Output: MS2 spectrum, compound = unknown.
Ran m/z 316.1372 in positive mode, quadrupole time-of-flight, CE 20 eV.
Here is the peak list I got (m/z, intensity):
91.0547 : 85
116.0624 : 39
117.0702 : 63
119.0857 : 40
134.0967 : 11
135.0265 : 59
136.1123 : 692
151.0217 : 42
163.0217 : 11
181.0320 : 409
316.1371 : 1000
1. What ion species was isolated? [M+H]+
2. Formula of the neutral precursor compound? C18H21NO2S
3. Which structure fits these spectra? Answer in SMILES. O=S1(=O)CCC(NCCCc2ccccc2)c2ccccc21
4. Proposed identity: 4-[(3-phenylpropyl)amino]-3,4-dihydro-2H-1lambda6-benzothiopyran-1,1-dione
